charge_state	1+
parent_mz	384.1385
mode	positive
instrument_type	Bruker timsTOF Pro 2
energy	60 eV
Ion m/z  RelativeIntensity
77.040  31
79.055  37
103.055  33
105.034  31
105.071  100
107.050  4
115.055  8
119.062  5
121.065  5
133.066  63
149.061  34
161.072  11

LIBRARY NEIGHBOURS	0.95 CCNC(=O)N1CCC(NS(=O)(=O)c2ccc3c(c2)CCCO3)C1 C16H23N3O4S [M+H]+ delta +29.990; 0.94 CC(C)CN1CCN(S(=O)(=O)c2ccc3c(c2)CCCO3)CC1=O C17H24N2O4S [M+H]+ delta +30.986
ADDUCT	[M+H]+
NEUTRAL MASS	383.1304
CANDIDATE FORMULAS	C12H20ClF6N5 (+0.2 ppm), C17H22FN3O4S (-0.7 ppm), C20H21N3O3S (+2.2 ppm), C22H19F2NO3 (-5.4 ppm); 112 CHNOPSFCl formulas within 10 ppm
FORMULA	C20H21N3O3S
DIAGNOSTIC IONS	77.040 = phenyl
GROUPS	sulfonamide, benzene ring, pyrrolidine, pyrazole
SMILES	O=S(=O)(c1ccc2c(c1)CCCO2)N1CCC(n2ncc3ccccc32)C1
NAME	1-[1-(3,4-dihydro-2H-1-benzopyran-6-sulfonyl)pyrrolidin-3-yl]-1H-indazole
